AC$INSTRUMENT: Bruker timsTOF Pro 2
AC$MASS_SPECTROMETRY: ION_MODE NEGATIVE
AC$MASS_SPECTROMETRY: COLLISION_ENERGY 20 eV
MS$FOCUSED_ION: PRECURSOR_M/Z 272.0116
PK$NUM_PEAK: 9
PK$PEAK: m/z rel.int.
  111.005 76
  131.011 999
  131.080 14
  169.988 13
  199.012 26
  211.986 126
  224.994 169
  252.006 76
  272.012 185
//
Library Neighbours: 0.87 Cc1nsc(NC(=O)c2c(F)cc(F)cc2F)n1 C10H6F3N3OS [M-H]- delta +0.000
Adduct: [M-H]-
Formula: C10H6F3N3OS
Precursor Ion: C10H5F3N3OS-
Smiles: Cc1nsc(NC(=O)c2c(F)ccc(F)c2F)n1
